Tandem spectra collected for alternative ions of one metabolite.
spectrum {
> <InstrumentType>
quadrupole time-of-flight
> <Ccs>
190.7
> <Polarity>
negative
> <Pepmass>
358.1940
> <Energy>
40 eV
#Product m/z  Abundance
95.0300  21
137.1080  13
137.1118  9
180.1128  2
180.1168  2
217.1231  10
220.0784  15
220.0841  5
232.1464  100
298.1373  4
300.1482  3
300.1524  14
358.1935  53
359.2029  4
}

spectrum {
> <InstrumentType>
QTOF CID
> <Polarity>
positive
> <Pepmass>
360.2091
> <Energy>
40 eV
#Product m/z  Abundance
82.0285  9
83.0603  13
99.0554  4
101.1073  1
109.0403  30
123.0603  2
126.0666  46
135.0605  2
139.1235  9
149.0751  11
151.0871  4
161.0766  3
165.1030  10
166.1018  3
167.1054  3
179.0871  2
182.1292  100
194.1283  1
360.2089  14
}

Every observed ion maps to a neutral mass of 359.2013 from 358.1940 as [M-H]-, 359.2018 from 360.2091 as [M+H]+.
Empirical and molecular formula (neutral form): C20H26FN3O2
Can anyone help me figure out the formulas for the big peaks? from the [M-H]- precursor, 300.1524 C17H19FN3O-; 298.1373 C17H17FN3O-; 220.0784 C12H11FNO2-; 137.1080 C8H13N2-; 95.0300 C6H4F-
Candidate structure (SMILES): CC(C)(C)c1nn(C)cc1C(=O)NC1(c2cccc(F)c2)CCOCC1
